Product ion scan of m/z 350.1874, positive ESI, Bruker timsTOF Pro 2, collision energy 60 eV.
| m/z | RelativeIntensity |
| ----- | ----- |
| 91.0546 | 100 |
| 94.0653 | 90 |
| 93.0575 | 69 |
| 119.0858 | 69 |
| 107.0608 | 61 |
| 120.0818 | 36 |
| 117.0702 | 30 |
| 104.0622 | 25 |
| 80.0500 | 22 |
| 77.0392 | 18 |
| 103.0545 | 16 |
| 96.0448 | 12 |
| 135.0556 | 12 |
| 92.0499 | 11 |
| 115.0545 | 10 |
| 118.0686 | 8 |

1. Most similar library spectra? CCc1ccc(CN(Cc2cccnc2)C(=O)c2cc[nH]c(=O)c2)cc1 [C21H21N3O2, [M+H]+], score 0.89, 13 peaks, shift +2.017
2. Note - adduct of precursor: [M+H]+
3. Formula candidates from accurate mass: C13H27F4N3OS (-2.8 ppm), C21H23N3O2 (+3.1 ppm), C18H27ClF3N (+4.9 ppm), C10H23N9O5 (-6.0 ppm); 38 CHNOPSFCl formulas within 10 ppm
4. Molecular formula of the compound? C21H23N3O2
5. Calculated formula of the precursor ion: C21H24N3O2+
6. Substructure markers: 91.0546 = benzyl/tropylium; 77.0392 = phenyl
7. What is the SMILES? CCc1ccc(CN(Cc2cccnc2)C(=O)c2oc(C)nc2C)cc1
